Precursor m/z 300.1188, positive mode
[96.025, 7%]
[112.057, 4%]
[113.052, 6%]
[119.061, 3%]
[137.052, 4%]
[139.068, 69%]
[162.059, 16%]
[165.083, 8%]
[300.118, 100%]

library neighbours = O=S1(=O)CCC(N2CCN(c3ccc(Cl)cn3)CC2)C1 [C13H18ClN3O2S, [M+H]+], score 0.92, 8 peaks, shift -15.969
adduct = [M+H]+
neutral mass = 299.1104
candidate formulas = C12H17N3O6 (-0.7 ppm), C13H18FN3O2S (+3.8 ppm), C13H13N7O2 (-5.2 ppm), C15H16F3NO2 (-6.0 ppm), C8H21N5O3S2 (+9.8 ppm); 35 CHNOPSFCl formulas within 10 ppm
formula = C13H18FN3O2S
name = 3-[4-(3-fluoropyridin-2-yl)piperazin-1-yl]-1lambda6-thiolane-1,1-dione
smiles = O=S1(=O)CCC(N2CCN(c3ncccc3F)CC2)C1
instrument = Bruker timsTOF Pro 2
collision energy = stepped 20/40/60 eV
ccs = 161.6
